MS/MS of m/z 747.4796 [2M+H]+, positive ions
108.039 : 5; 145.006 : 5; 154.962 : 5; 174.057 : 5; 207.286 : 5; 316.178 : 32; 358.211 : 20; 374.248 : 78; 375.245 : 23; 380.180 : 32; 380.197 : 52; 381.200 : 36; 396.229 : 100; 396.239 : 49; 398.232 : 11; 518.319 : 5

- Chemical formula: C21H31N3O3
- Fragment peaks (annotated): 358.211 C20H28N3O3+
- Structure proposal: CCCN(C(=O)C1COCCN1C)C1CCN(C(=O)c2ccccc2)CC1
- Compound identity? N-(1-benzoylpiperidin-4-yl)-4-methyl-N-propylmorpholine-3-carboxamide
- Instrument: Bruker timsTOF Pro 2
- Which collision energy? 40 eV
- CCS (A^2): 263.9
